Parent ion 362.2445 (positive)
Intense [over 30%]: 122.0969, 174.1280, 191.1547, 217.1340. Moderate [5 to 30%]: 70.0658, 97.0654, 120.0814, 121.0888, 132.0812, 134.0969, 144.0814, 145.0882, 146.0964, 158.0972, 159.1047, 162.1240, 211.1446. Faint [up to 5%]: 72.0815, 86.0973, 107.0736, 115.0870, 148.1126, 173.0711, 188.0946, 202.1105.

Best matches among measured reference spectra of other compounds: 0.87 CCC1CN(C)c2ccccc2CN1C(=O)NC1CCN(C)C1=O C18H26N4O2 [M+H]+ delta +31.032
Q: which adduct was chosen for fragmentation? [M+H]+
What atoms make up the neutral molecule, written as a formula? C20H31N3O3
What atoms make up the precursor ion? C20H32N3O3+
Inferred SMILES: C(=O)(NCC1(OC)CCOCC1)N1Cc2ccccc2N(C)CC1CC
MS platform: Bruker timsTOF Pro 2
Energy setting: 40 eV
CCS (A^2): 181.3
